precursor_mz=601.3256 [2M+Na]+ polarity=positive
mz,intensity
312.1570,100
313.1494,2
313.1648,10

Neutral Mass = 289.1678
Formula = C17H23NO3
Fragments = 312.1570 C17H23NNaO3+
Instrument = Bruker timsTOF Pro 2
Collision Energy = 20 eV
Ccs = 261.4
